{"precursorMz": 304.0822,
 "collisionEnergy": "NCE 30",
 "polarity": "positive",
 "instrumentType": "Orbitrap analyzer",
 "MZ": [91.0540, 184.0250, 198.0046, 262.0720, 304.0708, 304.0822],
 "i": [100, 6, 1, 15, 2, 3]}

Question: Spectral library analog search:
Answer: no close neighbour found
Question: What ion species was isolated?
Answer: [M+H]+
Question: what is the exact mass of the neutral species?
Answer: 303.0752
Question: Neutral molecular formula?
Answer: C16H17NOS2
Question: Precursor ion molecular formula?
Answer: C16H18NOS2+
Question: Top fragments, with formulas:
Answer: 262.0720 C14H16NS2+, 184.0250 C8H10NS2+, 91.0540 C7H7+
Question: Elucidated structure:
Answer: CSc1cc(C)n(Cc2ccccc2)c(=S)c1C(C)=O
Question: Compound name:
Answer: 1-[1-benzyl-6-methyl-4-(methylsulfanyl)-2-thioxo-1,2-dihydro-3-pyridinyl]ethanone
